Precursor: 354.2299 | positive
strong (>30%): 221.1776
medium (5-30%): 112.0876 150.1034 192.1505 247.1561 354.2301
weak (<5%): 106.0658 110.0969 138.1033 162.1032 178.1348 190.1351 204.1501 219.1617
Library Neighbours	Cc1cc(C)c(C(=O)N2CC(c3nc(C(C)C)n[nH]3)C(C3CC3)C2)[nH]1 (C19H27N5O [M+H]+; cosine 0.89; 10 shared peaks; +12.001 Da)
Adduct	[M+H]+
Candidate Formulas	C20H27N5O (+3.0 ppm), C14H29F2N5O3 (-3.5 ppm), C20H35NS2 (+4.3 ppm), C17H37ClNO2P (-6.9 ppm), C14H32ClN5O3 (+9.2 ppm); 22 CHNOPSFCl formulas within 10 ppm
Formula	C20H27N5O
Fragments	247.1561 C13H19N4O+, 221.1776 C12H21N4+, 192.1505 C11H18N3+, 150.1034 C8H12N3+, 112.0876 C5H10N3+
Smiles	C1CC1C1CN(C(=O)c2[nH]ccc2C2CC2)CC1c1nc(C(C)C)n[nH]1
Instrument	Bruker timsTOF Pro 2
Collision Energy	stepped 20/40/60 eV
Ccs	189.0
